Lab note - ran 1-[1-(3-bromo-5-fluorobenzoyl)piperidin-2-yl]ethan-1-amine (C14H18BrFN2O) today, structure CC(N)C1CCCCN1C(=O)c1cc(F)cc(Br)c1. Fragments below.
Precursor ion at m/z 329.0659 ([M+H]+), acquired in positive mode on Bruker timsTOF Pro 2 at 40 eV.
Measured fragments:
above 30% of base peak: [95.0858; 112.1125; 200.9356]
5-30%: [172.9406; 312.0395]
below 5%: [93.0702]
CCS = 172.0
